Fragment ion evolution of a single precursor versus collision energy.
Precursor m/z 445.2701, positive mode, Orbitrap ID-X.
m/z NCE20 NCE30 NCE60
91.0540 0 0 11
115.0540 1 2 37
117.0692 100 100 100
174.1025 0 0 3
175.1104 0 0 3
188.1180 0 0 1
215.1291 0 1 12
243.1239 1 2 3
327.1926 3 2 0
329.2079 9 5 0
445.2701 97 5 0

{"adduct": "[M+H]+", "fragments": "215.1291 C12H15N4+; 117.0692 C9H9+; 115.0540 C9H7+; 91.0540 C7H7+", "formula": "C26H32N6O", "smiles": "Cc1cc(C)nc(-n2nc(C)c(CC(=O)N3CCN(CC=Cc4ccccc4)CC3)c2C)n1"}
